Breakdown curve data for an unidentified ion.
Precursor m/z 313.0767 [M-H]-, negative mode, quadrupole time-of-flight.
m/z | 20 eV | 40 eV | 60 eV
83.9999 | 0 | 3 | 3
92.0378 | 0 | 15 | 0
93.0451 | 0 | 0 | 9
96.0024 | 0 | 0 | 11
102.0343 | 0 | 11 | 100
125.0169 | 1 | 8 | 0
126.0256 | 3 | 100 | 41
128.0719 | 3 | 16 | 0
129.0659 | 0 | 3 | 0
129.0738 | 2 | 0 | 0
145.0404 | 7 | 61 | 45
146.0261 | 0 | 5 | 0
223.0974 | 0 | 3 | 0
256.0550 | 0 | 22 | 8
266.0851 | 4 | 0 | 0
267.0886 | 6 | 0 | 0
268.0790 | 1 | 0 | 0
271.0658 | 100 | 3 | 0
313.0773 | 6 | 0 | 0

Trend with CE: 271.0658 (C13H11N4OS-) dominant early, 102.0343 (C7H4N-) dominant late.
Q: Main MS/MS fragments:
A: 271.0658 C13H11N4OS-, 145.0404 C8H5N2O-, 126.0256 C5H6N2S-, 102.0343 C7H4N-, 96.0024 C5H4S-
Q: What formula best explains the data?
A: C15H14N4O2S
Q: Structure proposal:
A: Cc1nnc(-c2ccccc2C(=O)Nc2nc(C)c(C)s2)o1
Q: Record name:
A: N-(4,5-dimethyl-1,3-thiazol-2-yl)-2-(5-methyl-1,3,4-oxadiazol-2-yl)benzamide
